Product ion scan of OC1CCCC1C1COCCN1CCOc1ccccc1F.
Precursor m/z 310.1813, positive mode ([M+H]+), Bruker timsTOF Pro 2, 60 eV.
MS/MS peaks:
peak_mz;Height %;assignment
77.0391;32;C6H5+
85.0528;40;C4H7NO+
86.0603;30;C4H8NO+
91.0548;100;
94.0659;33;
95.0298;37;C6H4F+
98.0609;27;C5H8NO+
108.0810;22;C7H10N+
109.0455;77;C7H6F+
112.0763;26;C6H10NO+
122.0971;23;
139.0561;31;C8H8FO+
